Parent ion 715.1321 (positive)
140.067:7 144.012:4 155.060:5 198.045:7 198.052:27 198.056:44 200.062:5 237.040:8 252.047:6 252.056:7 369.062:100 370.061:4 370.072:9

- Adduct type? [2M+Na]+
- Neutral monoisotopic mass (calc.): 346.0711
- Formula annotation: C13H13F3N4O2S
- Predicted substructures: sulfonamide; benzene ring; trifluoromethyl
- So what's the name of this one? N-({1-[2-(trifluoromethyl)phenyl]-1H-1,2,3-triazol-4-yl}methyl)cyclopropanesulfonamide
- Candidate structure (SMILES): O=S(=O)(NCc1cn(-c2ccccc2C(F)(F)F)nn1)C1CC1
- MS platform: Bruker timsTOF Pro 2
- CE: 60 eV
- CCS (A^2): 245.4
